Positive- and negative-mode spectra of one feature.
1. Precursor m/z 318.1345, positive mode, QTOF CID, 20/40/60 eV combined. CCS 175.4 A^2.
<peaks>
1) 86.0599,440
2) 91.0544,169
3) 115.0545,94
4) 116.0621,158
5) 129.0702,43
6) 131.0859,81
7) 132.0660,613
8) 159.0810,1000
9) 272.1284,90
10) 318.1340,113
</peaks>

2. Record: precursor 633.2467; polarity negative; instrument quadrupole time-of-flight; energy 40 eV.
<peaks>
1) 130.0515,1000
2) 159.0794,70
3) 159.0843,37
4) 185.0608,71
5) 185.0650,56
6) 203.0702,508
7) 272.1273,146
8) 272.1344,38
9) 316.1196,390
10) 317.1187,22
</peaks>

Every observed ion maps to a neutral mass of 317.1272 from 318.1345 as [M+H]+, 317.1270 from 633.2467 as [2M-H]-.
1. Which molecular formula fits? C17H19NO5
2. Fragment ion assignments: from the [2M-H]- precursor, 316.1196 C17H18NO5-, 272.1273 C16H18NO3-, 185.0608 C12H9O2-, 130.0515 C5H8NO3-
3. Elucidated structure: Cc1ccc2c(CC(=O)N3CCOCC3C(=O)O)coc2c1C
4. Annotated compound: 4-[2-(6,7-dimethyl-1-benzofuran-3-yl)acetyl]morpholine-3-carboxylic acid
